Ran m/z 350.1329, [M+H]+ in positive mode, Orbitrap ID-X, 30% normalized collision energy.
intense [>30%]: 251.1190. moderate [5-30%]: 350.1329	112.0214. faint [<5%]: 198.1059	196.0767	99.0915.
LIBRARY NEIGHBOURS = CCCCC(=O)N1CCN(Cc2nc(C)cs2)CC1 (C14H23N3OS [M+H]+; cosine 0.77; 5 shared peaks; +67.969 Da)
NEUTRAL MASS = 349.1260
CANDIDATE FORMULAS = C17H20FN3O2S (-1.2 ppm), C8H22F2N7O2PS (-1.5 ppm), C12H23F3NO5P (-2.8 ppm); 35 CHNOPSFCl formulas within 5 ppm
FORMULA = C17H20FN3O2S
FRAGMENTS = 251.1190 C13H16FN2O2+, 196.0767 C10H11FNO2+, 112.0214 C5H6NS+
SMILES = Cc1csc(CN2CCN(C(=O)COc3ccccc3F)CC2)n1
